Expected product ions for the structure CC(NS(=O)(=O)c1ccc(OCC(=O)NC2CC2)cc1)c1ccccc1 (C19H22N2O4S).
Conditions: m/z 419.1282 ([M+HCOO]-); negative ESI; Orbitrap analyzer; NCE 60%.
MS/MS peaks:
Intense, 30-100%: 63.9617 93.0337 108.0208 118.0653 155.9875 196.0753 260.0368
Moderate, 5-30%: 77.9647 79.9566 92.0260 190.0860 254.0473
